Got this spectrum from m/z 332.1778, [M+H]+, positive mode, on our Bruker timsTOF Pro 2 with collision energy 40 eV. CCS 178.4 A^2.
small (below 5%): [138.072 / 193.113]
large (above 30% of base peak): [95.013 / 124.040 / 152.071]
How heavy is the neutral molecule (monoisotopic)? 331.1696
Formulas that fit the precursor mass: C18H22FN3O2 (+2.8 ppm), C13H20F3N7 (-8.2 ppm), C9H26ClN7O4 (-8.9 ppm), C12H27ClFN3O4 (+9.4 ppm); 37 CHNOPSFCl formulas within 10 ppm
From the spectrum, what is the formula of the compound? C18H22FN3O2
Which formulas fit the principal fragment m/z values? 152.071 C8H10NO2+, 124.040 C6H6NO2+, 95.013 C5H3O2+
Annotated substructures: amide; tertiary amine; aniline nitrogen; benzene ring; piperazine; furan; aryl fluoride
Connectivity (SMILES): c1coc(C(=O)NCCCN2CCN(c3ccccc3F)CC2)c1
Structure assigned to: N-{3-[4-(2-fluorophenyl)piperazin-1-yl]propyl}furan-2-carboxamide
